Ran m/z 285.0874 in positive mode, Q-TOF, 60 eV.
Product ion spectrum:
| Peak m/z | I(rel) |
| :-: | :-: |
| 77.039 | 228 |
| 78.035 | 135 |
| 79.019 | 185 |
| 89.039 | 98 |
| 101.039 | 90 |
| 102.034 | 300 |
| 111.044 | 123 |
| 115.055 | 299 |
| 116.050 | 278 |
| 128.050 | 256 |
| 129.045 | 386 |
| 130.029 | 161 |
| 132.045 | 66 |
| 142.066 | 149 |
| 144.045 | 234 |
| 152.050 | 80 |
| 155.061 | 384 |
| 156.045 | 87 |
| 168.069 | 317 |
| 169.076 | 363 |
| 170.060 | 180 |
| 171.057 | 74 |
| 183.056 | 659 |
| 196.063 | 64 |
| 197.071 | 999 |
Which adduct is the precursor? [M+H]+
Deduce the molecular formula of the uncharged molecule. C15H12N2O4
Annotation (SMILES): c12ccccc1nc(Cc1ccc(C(=O)OC)o1)[nH]c2=O
